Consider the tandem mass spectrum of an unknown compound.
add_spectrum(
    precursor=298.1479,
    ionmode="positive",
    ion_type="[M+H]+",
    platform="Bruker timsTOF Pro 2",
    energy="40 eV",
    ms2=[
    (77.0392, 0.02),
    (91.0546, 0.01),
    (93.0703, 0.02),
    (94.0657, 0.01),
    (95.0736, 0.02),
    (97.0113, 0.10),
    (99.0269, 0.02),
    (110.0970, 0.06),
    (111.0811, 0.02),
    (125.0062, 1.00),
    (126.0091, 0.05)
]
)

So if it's [M+H]+, the molecule itself is 298.1479 - 1.0073 = 297.1406 Da.
We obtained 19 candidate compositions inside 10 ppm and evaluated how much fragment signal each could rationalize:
C10H18F3N5O2 -2.1 ppm, 94%
C15H23NO3S +2.6 ppm, 96%
C11H22F2N3O2P -3.9 ppm, 94%
C13H20FN5S -5.8 ppm, 96%
C12H21F2NO5 +6.2 ppm, 92%
Both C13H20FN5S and C15H23NO3S rationalize the MS/MS pattern to the same extent, and the correct formula is C15H23NO3S (+2.6 ppm, RDBE 5).
Product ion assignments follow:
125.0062 C6H5OS+, loss of C9H19NO2
110.0970 C7H12N+, loss of C8H12O3S
97.0113 C5H5S+, loss of C10H19NO3
Give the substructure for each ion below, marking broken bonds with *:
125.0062 *C(=O)c1cscc1C
97.0113 *c1cscc1C
Pretty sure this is CCOC1CC(CO)(NC(=O)c2cscc2C)C1(C)C - formula checks out as C15H23NO3S.
